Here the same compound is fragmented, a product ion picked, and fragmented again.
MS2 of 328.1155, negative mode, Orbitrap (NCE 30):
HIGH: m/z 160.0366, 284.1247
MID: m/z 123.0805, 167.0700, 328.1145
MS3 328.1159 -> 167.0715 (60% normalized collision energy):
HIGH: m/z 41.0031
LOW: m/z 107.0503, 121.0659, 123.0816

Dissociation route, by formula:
C16H17F3NO3- -(C7H6F3N)-> C9H11O3-
State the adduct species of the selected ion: [M-H]-. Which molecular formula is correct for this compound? C16H18F3NO3. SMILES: O=C(O)CC1(CC(=O)Nc2ccc(C(F)(F)F)cc2)CCCC1.
